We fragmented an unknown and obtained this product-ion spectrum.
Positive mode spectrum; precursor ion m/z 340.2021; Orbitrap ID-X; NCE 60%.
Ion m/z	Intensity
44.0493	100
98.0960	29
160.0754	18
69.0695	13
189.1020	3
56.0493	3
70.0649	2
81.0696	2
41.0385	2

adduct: [M+H]+
fragments: 160.0754 C10H10NO+, 98.0960 C6H12N+, 69.0695 C5H9+, 44.0493 C2H6N+
formula: C20H25N3O2
groups: urea, benzene ring, pyridine, piperidine
smiles: Cc1cc(C)cc(NC(=O)N2CCCC(COc3ccncc3)C2)c1
